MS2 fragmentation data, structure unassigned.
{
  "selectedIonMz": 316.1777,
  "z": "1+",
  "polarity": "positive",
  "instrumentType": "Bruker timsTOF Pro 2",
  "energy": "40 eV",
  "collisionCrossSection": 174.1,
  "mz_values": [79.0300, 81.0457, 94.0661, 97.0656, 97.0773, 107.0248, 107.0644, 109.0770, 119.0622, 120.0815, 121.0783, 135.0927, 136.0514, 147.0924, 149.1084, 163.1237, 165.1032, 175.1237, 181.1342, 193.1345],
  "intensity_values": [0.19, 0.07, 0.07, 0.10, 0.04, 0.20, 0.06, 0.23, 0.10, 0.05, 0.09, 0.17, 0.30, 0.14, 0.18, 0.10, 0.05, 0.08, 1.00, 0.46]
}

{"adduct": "[M+H]+", "neutral_mass": "315.1695", "precursor_ion": "C16H22N5O2+", "fragments": "193.1345 C11H17N2O+; 181.1342 C10H17N2O+; 149.1084 C9H13N2+; 136.0514 C6H6N3O+; 135.0927 C8H11N2+; 109.0770 C6H9N2+; 107.0248 C5H3N2O+; 79.0300 C4H3N2+", "formula": "C16H21N5O2", "rdbe": "9", "groups": "amide, pyrazole, pyrimidine", "smiles": "CCn1nccc1C1OCCCC1CNC(=O)c1ccncn1"}
